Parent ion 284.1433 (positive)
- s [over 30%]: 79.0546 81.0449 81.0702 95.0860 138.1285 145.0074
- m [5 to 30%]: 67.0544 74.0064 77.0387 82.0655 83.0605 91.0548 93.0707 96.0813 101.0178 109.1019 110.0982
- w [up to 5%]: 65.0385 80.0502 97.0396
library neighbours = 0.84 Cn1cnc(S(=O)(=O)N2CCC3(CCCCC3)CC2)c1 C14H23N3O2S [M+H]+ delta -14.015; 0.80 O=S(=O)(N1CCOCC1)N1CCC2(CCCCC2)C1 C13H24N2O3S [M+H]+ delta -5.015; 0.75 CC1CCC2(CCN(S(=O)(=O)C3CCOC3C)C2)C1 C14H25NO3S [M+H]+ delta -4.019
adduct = [M+H]+
formula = C13H21N3O2S
smiles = Cn1cnc(S(=O)(=O)N2CCC3(CCCCC3)C2)c1
instrument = Bruker timsTOF Pro 2
collision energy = 60 eV
ccs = 169.2
